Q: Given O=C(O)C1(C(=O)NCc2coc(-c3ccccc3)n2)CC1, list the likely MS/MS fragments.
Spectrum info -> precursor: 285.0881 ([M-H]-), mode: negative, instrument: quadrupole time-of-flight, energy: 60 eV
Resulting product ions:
medium [5-30%]: 110.0611 [C6H8NO-] 108.0440 66.0000 [C3NO-] 117.0347 143.0631 [C9H7N2-] | tall [30-100%]: 83.0511 [C5H7O-] 84.0450 [C4H6NO-] 144.0466 [C9H6NO-]
